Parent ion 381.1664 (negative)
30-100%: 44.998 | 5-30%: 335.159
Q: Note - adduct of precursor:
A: [M+HCOO]-
Q: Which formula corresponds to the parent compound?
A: C17H24N2O5
Q: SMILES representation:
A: COCCN1CC(C(=O)NCc2cc(OC)ccc2OC)CC1=O
Q: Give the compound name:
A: N-(2,5-DIMETHOXYBENZYL)-1-(2-METHOXYETHYL)-5-OXO-3-PYRROLIDINECARBOXAMIDE
Q: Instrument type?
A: Orbitrap ID-X
Q: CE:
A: NCE 15
